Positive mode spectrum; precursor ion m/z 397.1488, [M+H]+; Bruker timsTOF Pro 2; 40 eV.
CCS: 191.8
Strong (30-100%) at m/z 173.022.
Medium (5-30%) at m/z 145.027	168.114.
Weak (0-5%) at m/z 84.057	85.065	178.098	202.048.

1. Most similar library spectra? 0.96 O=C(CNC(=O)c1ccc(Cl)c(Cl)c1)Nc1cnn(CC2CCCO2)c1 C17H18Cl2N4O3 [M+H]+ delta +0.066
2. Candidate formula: C18H19F3N4O3
3. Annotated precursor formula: C18H20F3N4O3+
4. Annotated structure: O=C(CNC(=O)c1ccccc1C(F)(F)F)Nc1cnn(CC2CCCO2)c1
